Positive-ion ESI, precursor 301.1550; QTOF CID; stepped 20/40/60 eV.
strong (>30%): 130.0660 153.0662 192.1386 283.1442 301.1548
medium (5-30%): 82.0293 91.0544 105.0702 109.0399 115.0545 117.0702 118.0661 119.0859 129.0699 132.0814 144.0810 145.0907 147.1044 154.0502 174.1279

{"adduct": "[M+H]+", "formula": "C17H20N2O3", "name": "1-[2-(4-ethylphenyl)morpholin-4-yl]-2-(1,2-oxazol-3-yl)ethan-1-one", "smiles": "CCc1ccc(C2CN(C(=O)Cc3ccon3)CCO2)cc1"}
